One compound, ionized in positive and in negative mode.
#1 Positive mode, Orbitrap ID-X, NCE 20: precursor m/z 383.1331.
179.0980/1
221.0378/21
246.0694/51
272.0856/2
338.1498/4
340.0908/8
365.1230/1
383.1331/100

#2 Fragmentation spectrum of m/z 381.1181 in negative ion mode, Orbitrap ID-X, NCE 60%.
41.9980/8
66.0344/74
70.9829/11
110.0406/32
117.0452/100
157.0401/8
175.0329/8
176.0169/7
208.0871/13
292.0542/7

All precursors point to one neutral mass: 382.1258 from 383.1331 as [M+H]+; 382.1254 from 381.1181 as [M-H]-.
{"formula": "C20H19FN4OS", "fragments": "from the [M+H]+ precursor, 340.0908 C18H15FN3OS+; 246.0694 C12H12N3OS+", "smiles": "c1(Nc2nc(C(=O)N3CCN(c4ccccc4F)CC3)cs2)ccccc1"}
